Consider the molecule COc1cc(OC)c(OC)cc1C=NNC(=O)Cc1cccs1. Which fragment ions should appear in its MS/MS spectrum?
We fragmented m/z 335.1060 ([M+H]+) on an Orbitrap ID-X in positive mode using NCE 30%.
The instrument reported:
strong (>30%): 335.1060 [C16H19N2O4S+] 237.0870 [C11H13N2O4+] 211.1078 [C10H15N2O3+] 196.0968 [C10H14NO3+] 194.0812 [C10H12NO3+] 179.0577 [C9H9NO3+] 167.0703 [C9H11O3+] 97.0105 [C5H5S+]
